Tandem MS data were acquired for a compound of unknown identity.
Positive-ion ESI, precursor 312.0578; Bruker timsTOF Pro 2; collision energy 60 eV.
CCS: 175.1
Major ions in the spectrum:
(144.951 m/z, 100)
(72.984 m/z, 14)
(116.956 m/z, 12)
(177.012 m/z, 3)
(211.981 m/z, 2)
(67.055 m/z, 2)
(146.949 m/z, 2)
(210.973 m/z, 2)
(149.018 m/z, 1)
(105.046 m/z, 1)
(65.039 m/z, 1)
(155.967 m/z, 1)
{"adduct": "[M+H]+", "formula": "C13H14ClN3O2S", "smiles": "O=C(Nc1cnn(CC2CCCO2)c1)c1ccc(Cl)s1"}
